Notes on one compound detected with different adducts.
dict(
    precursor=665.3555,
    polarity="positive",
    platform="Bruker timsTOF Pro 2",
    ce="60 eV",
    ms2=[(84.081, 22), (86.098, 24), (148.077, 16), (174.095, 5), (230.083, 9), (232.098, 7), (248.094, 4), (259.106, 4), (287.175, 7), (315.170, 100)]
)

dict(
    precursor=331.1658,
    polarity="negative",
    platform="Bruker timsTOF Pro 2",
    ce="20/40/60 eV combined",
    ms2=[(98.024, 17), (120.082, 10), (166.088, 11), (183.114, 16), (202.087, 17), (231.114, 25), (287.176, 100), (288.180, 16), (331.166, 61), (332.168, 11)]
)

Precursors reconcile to 332.1741 from 665.3555 as [2M+H]+; 332.1731 from 331.1658 as [M-H]-.
{"formula": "C18H24N2O4", "fragments": "from the [M-H]- precursor, 287.176 C17H23N2O2-, 231.114 C13H15N2O2-, 202.087 C12H12NO2-, 183.114 C9H15N2O2-, 98.024 C4H4NO2-", "smiles": "Cc1cc(C)c(C(=O)O)cc1NC(=O)C1CC(=O)N(CC(C)C)C1", "name": "2,4-dimethyl-5-[1-(2-methylpropyl)-5-oxopyrrolidine-3-amido]benzoic acid"}
